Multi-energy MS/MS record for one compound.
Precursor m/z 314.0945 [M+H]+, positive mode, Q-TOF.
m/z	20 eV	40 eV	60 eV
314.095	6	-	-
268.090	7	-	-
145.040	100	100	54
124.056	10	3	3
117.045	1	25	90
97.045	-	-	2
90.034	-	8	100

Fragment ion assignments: 124.056 C7H7FN+
Deduce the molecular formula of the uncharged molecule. C16H12FN3O3
Top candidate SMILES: O=C(NC(C(=O)O)c1ccccc1F)c1cccc2cn[nH]c12
